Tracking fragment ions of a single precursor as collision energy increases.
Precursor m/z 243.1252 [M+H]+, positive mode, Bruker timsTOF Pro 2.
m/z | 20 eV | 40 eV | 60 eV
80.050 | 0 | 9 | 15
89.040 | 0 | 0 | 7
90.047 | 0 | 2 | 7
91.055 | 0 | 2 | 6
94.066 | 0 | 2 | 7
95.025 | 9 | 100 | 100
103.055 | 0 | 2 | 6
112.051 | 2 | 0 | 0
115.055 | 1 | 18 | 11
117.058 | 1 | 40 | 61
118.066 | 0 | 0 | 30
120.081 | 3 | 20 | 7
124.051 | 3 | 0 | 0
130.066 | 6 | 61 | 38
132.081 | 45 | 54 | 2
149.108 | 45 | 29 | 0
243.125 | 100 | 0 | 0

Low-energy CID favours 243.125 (C13H15N4O+), whereas high-energy CID favours 95.025 (C4H3N2O+).
1. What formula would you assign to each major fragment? 149.108 C9H13N2+, 132.081 C9H10N+, 130.066 C9H8N+, 120.081 C8H10N+, 118.066 C8H8N+, 117.058 C8H7N+, 115.055 C9H7+, 95.025 C4H3N2O+
2. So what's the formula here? C13H14N4O
3. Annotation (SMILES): O=C(c1cnc[nH]1)N1CCCC1c1cccnc1
4. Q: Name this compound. 3-[1-(1H-imidazole-5-carbonyl)pyrrolidin-2-yl]pyridine
